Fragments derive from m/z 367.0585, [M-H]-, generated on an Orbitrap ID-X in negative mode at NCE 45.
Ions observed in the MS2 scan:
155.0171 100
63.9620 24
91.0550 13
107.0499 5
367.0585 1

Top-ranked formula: C19H16N2O2S2. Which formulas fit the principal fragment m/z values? 155.0171 C7H7O2S-; 91.0550 C7H7-; 63.9620 O2S-. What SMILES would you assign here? c1cc(-c2ccc(C)c(NS(=O)(=O)c3ccc(C)cc3)c2)sc1C#N.
